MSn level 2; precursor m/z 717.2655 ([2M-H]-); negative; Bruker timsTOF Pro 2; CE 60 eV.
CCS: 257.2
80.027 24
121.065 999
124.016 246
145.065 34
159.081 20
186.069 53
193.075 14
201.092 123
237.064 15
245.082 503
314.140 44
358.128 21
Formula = C19H21NO6
Fragments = 314.140 C18H20NO4-; 201.092 C13H13O2-; 186.069 C12H10O2-; 124.016 C6H4O3-; 121.065 C8H9O-
Rdbe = 10
Smiles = Cc1ccc(OCc2ccc(C(=O)N3CCOCC3C(=O)O)o2)c(C)c1
